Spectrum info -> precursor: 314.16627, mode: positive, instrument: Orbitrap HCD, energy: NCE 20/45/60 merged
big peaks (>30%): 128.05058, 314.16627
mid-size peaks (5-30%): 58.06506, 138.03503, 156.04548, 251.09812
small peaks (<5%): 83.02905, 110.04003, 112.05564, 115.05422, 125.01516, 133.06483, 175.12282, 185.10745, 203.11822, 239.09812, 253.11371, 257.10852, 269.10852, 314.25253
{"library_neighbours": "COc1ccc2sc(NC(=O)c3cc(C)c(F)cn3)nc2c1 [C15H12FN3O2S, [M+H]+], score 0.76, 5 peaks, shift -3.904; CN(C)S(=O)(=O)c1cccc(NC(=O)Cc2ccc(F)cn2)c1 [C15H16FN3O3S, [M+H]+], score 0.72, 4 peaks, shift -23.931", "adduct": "[M+H]+", "candidate_formulas": "C18H20FN3O (-0.1 ppm), C20H24ClN (-2.3 ppm), C9H23N5O7 (-2.4 ppm), C15H21F2N3O2 (-3.8 ppm); 13 CHNOPSFCl formulas within 5 ppm", "formula": "C18H20FN3O", "smiles": "CCN1CCc2c(cccc2NC(=O)c2ccc(F)c(C)n2)C1"}
